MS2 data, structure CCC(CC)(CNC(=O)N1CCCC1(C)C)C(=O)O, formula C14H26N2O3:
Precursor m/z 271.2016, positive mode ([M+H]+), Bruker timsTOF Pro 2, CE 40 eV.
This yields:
'83.0854','81.1' [C6H11+];'84.0807','86.9' [C5H10N+];'97.0654','3.1' [C6H9O+];'98.0965','3.5' [C6H12N+];'100.1119','6.0' [C6H14N+];'126.0919','100.0' [C7H12NO+];'128.1073','6.5' [C7H14NO+];'144.1019','3.4' [C7H14NO2+]
